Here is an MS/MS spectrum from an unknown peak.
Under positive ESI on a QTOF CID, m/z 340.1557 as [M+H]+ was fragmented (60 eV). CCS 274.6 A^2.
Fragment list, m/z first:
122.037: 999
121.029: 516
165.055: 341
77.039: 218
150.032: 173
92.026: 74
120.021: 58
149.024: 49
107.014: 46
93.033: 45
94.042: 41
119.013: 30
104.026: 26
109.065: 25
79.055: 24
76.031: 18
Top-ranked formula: C20H21NO4
Which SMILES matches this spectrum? COc1cccc(C(=O)N2CCC3(C2)OCc2ccccc23)c1OC
